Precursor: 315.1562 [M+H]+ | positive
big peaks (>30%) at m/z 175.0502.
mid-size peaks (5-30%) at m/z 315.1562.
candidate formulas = C11H23FN2O7 (0.0 ppm), C15H18N6O2 (-0.6 ppm), C12H27O7P (-1.6 ppm); 19 CHNOPSFCl formulas within 5 ppm
formula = C15H18N6O2
smiles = CC(C)c1n[nH]c(CNC(=O)c2ccc3[nH]c(=O)n(C)c3c2)n1
instrument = Orbitrap ID-X
collision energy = NCE 20%
